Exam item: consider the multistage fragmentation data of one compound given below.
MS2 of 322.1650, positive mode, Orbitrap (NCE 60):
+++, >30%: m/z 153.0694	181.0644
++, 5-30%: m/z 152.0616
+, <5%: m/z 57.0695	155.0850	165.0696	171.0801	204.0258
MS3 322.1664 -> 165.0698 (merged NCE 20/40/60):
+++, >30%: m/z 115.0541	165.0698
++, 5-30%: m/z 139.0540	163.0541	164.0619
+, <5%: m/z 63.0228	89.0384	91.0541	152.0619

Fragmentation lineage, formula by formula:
C18H20N5O+ -(C5H11N5O)-> C13H9+
Adduct: [M+H]+
Formula: C18H19N5O
Name: N-(2-butyl-2H-tetraazol-5-yl)[1,1'-biphenyl]-4-carboxamide
Smiles: CCCCn1nnc(NC(=O)c2ccc(-c3ccccc3)cc2)n1
